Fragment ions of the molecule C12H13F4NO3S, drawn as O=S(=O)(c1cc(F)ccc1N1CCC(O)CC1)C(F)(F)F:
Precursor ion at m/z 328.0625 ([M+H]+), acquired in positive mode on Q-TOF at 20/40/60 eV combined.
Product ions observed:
- ++ (5-30%): 123.0482,177.0950,176.0874,162.0718,111.0485,148.0561,95.0298
- +++ (>30%): 328.0631,124.0564,310.0521,256.0053,122.0408
